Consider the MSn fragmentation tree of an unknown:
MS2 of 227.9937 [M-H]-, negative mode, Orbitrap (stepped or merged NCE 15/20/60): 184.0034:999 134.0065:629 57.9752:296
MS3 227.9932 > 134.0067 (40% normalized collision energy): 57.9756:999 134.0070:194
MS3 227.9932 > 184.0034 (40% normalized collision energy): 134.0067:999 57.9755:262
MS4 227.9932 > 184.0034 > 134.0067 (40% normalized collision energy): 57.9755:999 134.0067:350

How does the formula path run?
C9H4F2NO2S- -(C2F2O2)-> C7H4NS-
C9H4F2NO2S- -(CO2)-> C8H4F2NS- -(CF2)-> C7H4NS-
What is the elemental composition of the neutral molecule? C9H5F2NO2S. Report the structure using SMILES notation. O=C(O)C(F)(F)c1nc2ccccc2s1.
